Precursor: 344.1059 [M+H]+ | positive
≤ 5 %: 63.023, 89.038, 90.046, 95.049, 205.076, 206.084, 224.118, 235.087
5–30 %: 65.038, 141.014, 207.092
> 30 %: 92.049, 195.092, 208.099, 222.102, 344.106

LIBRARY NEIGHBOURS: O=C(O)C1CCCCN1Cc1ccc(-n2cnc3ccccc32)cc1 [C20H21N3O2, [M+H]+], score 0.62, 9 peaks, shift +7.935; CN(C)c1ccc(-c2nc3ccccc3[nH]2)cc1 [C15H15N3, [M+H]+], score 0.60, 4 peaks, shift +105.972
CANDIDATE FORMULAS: C16H19ClFNO4 (-0.1 ppm), C15H19FNO5P (+0.4 ppm), C13H21F3NO2PS (+1.0 ppm), C17H17N3O3S (-1.3 ppm), C12H17F4N3O2S (+2.5 ppm); 39 CHNOPSFCl formulas within 5 ppm
FORMULA: C17H17N3O3S
SMILES: CS(=O)(=O)CC(=O)NCc1ccc(-n2cnc3ccccc32)cc1
INSTRUMENT: Orbitrap ID-X, MSn scans merged into one pseudo-MS2
COLLISION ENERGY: stepped or merged NCE 20/40/45/60
